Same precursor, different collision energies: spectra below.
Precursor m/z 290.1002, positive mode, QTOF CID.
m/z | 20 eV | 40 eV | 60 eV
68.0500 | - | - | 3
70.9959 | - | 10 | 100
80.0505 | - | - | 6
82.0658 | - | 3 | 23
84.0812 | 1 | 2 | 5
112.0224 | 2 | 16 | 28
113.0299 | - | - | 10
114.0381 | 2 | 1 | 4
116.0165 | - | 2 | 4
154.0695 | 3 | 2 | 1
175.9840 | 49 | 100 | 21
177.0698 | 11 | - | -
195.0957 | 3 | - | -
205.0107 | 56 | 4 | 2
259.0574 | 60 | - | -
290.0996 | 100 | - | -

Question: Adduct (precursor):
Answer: [M+H]+
Question: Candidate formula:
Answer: C11H19N3O2S2
Question: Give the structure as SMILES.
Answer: CNC1CCN(S(=O)(=O)c2sc(C)nc2C)CC1
